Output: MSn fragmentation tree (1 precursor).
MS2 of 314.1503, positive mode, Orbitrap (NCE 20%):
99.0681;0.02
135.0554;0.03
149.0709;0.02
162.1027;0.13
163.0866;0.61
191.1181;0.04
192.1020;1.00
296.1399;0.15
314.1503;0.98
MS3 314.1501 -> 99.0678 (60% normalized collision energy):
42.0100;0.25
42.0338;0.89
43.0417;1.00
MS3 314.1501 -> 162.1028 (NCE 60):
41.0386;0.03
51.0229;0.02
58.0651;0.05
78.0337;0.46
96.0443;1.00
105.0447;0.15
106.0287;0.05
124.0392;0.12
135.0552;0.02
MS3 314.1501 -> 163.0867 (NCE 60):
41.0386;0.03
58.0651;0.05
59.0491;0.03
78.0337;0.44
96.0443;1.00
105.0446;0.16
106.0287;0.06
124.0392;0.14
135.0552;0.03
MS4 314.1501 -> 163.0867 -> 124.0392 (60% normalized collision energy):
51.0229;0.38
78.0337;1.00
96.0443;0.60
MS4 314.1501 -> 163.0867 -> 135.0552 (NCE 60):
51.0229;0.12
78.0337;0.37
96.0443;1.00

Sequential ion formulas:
C17H20N3O3+ -(C12H11N2O2)-> C5H9NO+
C17H20N3O3+ -(C8H8O3)-> C9H12N3+
C17H20N3O3+ -(C8H9NO2)-> C9H11N2O+ -(C2H4)-> C7H7N2O+
What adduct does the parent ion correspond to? [M+H]+
Molecular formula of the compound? C17H19N3O3
2D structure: O=C(COc1ccccc1)NCCCNC(=O)c1ccccn1
Can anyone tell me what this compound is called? N-{3-[(2-phenoxyacetyl)amino]propyl}-2-pyridinecarboxamide
